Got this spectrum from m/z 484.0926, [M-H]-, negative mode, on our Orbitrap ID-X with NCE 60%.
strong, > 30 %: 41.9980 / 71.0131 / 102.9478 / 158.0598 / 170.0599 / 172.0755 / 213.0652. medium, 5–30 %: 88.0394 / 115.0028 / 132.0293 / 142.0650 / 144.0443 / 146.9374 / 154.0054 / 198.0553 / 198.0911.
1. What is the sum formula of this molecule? C23H20ClN3O7
2. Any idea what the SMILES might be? O=C(O)CC(NC(=O)C(Cc1cc(=O)[nH]c2ccccc12)NC(=O)c1ccc(Cl)cc1)C(=O)O
